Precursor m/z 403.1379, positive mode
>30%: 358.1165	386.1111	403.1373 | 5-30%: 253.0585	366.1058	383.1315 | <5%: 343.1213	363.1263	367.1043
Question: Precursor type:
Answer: [M+H]+
Question: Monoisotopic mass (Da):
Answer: 402.1304
Question: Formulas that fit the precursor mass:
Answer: C20H17F3N4O2 (+0.7 ppm), C22H21ClF2N2O (-1.1 ppm), C16H29Cl2FN2O2S (-1.1 ppm), C16H24FN4O3PS (+3.8 ppm), C10H20F6N6O2S (+8.4 ppm); 167 CHNOPSFCl formulas within 10 ppm
Question: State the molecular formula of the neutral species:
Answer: C20H17F3N4O2
Question: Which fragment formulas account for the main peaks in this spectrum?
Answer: 386.1111 C20H15F3N3O2+; 383.1315 C20H17F2N4O2+; 366.1058 C20H14F2N3O2+; 363.1263 C20H16FN4O2+; 358.1165 C19H15F3N3O+; 253.0585 C12H8F3N2O+
Question: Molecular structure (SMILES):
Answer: Cc1ccccc1-n1ncc(C(=O)Nc2ccc(CC(N)=O)cc2)c1C(F)(F)F
Question: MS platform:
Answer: Bruker timsTOF Pro 2
Question: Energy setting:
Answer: 20 eV
Question: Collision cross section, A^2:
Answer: 195.6
